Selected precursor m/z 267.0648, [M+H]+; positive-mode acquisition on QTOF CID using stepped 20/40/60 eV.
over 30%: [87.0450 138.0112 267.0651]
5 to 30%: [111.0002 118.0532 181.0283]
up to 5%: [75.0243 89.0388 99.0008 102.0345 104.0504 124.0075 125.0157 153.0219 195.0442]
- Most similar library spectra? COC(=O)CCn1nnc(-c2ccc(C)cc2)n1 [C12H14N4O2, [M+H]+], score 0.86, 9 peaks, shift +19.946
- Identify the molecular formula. C11H11ClN4O2
- Which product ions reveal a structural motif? 125.0157 = chlorobenzyl
- Give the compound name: methyl 3-[5-(4-chlorophenyl)-2H-1,2,3,4-tetrazol-2-yl]propanoate
- Structure, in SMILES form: COC(=O)CCn1nnc(-c2ccc(Cl)cc2)n1
